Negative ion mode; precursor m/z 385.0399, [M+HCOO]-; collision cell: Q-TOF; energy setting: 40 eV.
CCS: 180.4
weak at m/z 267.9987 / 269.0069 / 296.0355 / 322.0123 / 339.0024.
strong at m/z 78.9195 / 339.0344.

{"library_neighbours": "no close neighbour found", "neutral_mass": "340.0423", "formula": "C14H17BrN2O3", "neutral_losses": "CH2O2 (formic acid from the adduct) to 339.0344", "diagnostic_ions": "78.9195 = bromide", "smiles": "COc1cc(Br)cc(CNC(=O)C2CCC(=O)NC2)c1", "name": "N-[(3-bromo-5-methoxyphenyl)methyl]-6-oxopiperidine-3-carboxamide"}
